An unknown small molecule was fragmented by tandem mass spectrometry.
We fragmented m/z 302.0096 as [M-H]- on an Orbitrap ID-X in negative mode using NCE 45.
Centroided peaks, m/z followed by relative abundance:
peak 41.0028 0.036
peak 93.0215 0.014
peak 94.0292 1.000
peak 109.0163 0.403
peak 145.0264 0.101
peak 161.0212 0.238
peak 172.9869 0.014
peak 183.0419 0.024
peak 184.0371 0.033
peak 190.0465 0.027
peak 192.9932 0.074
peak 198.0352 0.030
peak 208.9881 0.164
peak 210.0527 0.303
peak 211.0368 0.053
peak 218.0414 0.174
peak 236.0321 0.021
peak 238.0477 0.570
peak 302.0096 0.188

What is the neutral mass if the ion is [M-H]-? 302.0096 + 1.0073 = 303.0169 Da.
Candidates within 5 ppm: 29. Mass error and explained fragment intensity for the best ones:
C6H9F3N5O2PS +0.7 ppm, 70%
C10H5N7O3S -1.9 ppm, 93%
C12H8F3NO3S -2.7 ppm, 100%
C8H14ClNO7S -3.5 ppm, 83%
On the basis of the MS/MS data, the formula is C12H8F3NO3S (-2.7 ppm; 8 rings and double bonds).
Taking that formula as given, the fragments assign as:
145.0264 C7H4F3-, loss of C5H3NO3S
94.0292 C5H4NO-, loss of C7H3F3O2S
Parts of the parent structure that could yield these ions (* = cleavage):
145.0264 *c1cccc(C(F)(F)F)c1
94.0292 *c1ccc(O)cn1
Final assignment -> 6-{[3-(trifluoromethyl)phenyl]sulfonyl}-3-pyridinol, C12H8F3NO3S, O=S(=O)(c1cccc(C(F)(F)F)c1)c1ccc(O)cn1
